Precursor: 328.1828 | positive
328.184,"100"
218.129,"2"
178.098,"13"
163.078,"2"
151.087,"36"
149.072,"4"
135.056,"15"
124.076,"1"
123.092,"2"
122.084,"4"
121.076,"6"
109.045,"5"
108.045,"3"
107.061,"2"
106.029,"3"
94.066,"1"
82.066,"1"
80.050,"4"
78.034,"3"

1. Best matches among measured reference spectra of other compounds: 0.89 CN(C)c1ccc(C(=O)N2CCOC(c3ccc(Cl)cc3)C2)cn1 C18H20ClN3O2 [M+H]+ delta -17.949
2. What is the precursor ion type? [M+H]+
3. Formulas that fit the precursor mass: C19H22FN3O (+2.5 ppm), C12H30N3O3PS (+3.0 ppm), C14H22F5N3 (+6.5 ppm), C15H28ClF2NO2 (-6.5 ppm); 30 CHNOPSFCl formulas within 10 ppm
4. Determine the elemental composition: C19H22FN3O
5. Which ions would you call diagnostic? 109.045 = fluorobenzyl
6. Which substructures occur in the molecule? amide, benzene ring, pyridine, pyrrolidine, aryl fluoride
7. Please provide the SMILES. CN(C)c1ccc(C(=O)N2CCC(Cc3ccc(F)cc3)C2)cn1
8. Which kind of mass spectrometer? Bruker timsTOF Pro 2
9. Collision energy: stepped 20/40/60 eV
10. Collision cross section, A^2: 178.8
